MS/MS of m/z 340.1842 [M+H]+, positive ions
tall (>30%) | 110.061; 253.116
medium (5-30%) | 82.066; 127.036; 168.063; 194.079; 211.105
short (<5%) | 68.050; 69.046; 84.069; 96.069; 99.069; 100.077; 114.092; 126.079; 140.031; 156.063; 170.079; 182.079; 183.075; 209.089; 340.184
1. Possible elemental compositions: C19H27ClFNO (+1.2 ppm), C12H29N5O2S2 (+1.9 ppm), C17H23F2N3O2 (+3.2 ppm), C10H26N7O4P (-4.3 ppm); 31 CHNOPSFCl formulas within 10 ppm
2. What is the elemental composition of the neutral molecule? C17H23F2N3O2
3. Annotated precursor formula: C17H24F2N3O2+
4. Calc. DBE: 7
5. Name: 4-{[(2,5-difluorophenyl)methyl]amino}-1-[2-(morpholin-4-yl)ethyl]pyrrolidin-2-one
6. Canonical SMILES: C1(=O)CC(NCc2cc(F)ccc2F)CN1CCN1CCOCC1
7. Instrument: Bruker timsTOF Pro 2
8. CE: 40 eV
9. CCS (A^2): 176.4
